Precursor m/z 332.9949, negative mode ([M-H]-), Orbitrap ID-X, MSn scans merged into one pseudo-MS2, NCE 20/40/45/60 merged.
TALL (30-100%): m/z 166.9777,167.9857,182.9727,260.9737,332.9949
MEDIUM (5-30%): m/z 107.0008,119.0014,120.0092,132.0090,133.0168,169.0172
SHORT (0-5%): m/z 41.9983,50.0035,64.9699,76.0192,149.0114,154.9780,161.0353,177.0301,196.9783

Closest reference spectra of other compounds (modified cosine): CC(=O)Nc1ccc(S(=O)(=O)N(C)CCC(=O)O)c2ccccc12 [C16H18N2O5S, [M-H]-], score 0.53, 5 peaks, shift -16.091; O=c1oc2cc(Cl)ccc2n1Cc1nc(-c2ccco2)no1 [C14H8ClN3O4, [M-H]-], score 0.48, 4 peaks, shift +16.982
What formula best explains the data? C11H11ClN2O6S
In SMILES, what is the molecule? O=c1[nH]c2cc(Cl)c(S(=O)(=O)N(C)CCC(=O)O)cc2o1
Library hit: 3-(N-methyl-5-chloro-2-oxo-2,3-dihydro-1,3-benzoxazole-6-sulfonamido)propanoic acid
